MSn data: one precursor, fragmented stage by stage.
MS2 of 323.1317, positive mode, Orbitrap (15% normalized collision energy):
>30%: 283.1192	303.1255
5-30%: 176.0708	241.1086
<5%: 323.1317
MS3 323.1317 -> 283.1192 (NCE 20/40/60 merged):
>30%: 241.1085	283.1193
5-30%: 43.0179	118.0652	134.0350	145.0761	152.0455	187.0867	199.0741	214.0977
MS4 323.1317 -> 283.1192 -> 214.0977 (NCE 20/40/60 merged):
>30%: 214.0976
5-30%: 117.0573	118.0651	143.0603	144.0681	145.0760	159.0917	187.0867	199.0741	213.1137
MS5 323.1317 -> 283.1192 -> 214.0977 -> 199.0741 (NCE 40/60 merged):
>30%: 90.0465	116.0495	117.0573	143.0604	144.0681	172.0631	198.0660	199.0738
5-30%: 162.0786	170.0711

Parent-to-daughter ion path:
C15H17F2N4O2+ -(F2H2)-> C15H15N4O2+ -(C3H3NO)-> C12H12N3O+ -(CH3)-> C11H9N3O+
What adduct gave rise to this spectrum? [M+H]+. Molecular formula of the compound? C15H16F2N4O2. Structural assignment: CC(=O)Nc1cc(C(=O)Nc2cnn(C)c2C(F)F)ccc1C. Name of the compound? N-[5-(difluoromethyl)-1-methyl-1H-pyrazol-4-yl]-3-acetamido-4-methylbenzamide.
